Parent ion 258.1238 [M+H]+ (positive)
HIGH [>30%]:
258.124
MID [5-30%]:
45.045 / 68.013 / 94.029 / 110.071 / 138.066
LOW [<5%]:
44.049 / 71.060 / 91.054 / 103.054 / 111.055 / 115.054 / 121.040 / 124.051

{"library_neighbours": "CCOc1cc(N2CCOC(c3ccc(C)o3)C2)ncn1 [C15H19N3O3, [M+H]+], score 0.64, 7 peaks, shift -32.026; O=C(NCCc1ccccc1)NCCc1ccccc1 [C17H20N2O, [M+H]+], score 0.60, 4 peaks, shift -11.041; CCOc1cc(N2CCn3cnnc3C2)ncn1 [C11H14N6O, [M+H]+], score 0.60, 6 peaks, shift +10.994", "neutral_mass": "257.1164", "candidate_formulas": "C14H15N3O2 (+0.4 ppm), C11H19ClF3N (+2.8 ppm), C8H21Cl2N5 (-3.4 ppm), C9H16ClN7 (+3.7 ppm), C11H16FN3O3 (-4.1 ppm); 8 CHNOPSFCl formulas within 5 ppm", "formula": "C14H15N3O2", "fragments": "138.066 C6H8N3O+, 110.071 C5H8N3+", "diagnostic_ions": "91.054 = benzyl/tropylium", "groups": "benzene ring, morpholine, pyrimidine", "smiles": "C1CN(c2cc(=O)[nH]cn2)CC(c2ccccc2)O1", "instrument": "Orbitrap ID-X, MSn scans merged into one pseudo-MS2", "collision_energy": "merged NCE 20/40/45/60"}
